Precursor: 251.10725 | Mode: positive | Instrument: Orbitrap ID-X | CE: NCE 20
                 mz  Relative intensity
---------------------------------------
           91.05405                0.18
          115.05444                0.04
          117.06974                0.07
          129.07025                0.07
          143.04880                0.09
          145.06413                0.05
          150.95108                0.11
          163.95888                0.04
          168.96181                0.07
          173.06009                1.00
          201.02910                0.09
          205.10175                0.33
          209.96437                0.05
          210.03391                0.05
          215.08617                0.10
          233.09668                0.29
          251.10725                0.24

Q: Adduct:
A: [M+H]+
Q: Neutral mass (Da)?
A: 250.0994
Q: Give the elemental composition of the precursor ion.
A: C17H15O2+
Q: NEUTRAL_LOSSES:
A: H2O (water) to 233.09668, H4O2 (two waters) to 215.08617, CH2O2 (formic acid (or H2O + CO)) to 205.10175, C6H6 (benzene) to 173.06009
Q: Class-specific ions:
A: 91.05405 = benzyl/tropylium
Q: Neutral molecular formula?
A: C17H14O2
Q: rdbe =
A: 11
Q: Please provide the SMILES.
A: O=C1OCC(c2ccccc2)=C1Cc1ccccc1
Q: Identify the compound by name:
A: Ralfuranone L
Q: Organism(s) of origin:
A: Ralstonia solanacearum
